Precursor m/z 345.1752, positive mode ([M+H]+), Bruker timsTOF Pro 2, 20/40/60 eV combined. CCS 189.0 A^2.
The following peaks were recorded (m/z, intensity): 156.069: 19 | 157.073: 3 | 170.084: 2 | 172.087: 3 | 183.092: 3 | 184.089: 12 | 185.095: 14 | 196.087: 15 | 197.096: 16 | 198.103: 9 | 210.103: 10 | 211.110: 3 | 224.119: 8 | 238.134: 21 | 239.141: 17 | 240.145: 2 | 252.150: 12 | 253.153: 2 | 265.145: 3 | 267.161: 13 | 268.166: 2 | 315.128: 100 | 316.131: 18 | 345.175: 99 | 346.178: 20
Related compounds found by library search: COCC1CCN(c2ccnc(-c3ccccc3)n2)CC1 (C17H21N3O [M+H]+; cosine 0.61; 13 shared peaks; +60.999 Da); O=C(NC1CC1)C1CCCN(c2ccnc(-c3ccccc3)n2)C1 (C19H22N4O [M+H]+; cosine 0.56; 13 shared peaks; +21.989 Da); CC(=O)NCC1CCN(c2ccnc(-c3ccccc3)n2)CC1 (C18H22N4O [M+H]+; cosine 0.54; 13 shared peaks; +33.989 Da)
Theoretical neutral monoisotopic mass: 344.1671
Which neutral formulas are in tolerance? C10H26ClFN8S (+1.6 ppm), C18H24N4OS (+2.4 ppm), C23H21FN2 (-2.8 ppm), C12H26F2N4O3S (-4.2 ppm); 49 CHNOPSFCl formulas within 10 ppm
Based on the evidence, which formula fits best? C18H24N4OS
Propose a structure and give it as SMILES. CS(C)(=O)=NCC1CCN(c2ccnc(-c3ccccc3)n2)CC1
What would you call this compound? dimethyl({[1-(2-phenylpyrimidin-4-yl)piperidin-4-yl]methyl}imino)-lambda6-sulfanone
